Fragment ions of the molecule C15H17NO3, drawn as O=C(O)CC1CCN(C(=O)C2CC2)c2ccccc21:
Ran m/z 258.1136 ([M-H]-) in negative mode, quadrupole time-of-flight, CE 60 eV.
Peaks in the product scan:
ProductMz    I (%)
83.0507      100
92.0508      82
102.0334     11
116.0512     64
118.0664     12
128.0505     64
129.0602     7
130.0685     19
142.0666     63
144.0844     3
153.0588     14
168.0824     6
171.0684     3
179.0735     4
182.0605     6
186.0930     6
Ion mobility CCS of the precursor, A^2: 168.8
